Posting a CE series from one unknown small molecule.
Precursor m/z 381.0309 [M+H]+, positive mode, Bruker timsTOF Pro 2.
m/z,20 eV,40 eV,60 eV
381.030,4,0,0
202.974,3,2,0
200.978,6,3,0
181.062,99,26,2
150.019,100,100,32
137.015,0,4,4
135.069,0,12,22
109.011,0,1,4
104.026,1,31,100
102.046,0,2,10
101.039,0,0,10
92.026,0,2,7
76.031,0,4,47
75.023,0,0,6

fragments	181.062 C8H9N2O3+; 150.019 C7H4NO3+; 101.039 C8H5+; 76.031 C6H4+
formula	C16H13ClN2O5S
smiles	CN(C(=O)c1cccc([N+](=O)[O-])c1)C1CS(=O)(=O)c2ccc(Cl)cc21
